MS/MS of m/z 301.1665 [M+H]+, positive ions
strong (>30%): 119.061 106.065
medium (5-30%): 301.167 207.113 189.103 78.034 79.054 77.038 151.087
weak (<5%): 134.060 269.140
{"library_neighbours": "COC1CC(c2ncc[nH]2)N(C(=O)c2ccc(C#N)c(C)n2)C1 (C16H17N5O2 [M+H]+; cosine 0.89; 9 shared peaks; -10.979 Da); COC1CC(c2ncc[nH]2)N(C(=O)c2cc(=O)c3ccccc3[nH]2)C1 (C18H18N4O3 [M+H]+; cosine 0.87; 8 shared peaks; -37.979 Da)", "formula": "C16H20N4O2", "fragments": "207.113 C11H15N2O2+; 189.103 C11H13N2O+; 119.061 C7H7N2+; 106.065 C7H8N+; 78.034 C5H4N+", "smiles": "CCc1ccnc(C(=O)N2CC(OC)CC2c2ncc[nH]2)c1", "instrument": "Bruker timsTOF Pro 2", "collision_energy": "stepped 20/40/60 eV", "ccs": "172.7"}
